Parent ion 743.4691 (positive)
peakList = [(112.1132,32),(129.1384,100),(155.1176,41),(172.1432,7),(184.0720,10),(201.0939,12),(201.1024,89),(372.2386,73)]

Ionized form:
[2M+H]+
Monoisotopic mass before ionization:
371.2321
Formula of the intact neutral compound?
C20H29N5O2
Propose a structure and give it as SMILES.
CCCN1CCC(NC(=O)NC(C)c2ccc(-n3c(C)c[nH]c3=O)cc2)C1
Compound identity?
1-{1-[4-(5-methyl-2-oxo-2,3-dihydro-1H-imidazol-1-yl)phenyl]ethyl}-3-(1-propylpyrrolidin-3-yl)urea
Which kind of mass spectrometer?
Bruker timsTOF Pro 2
Which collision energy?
60 eV
CCS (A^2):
267.6
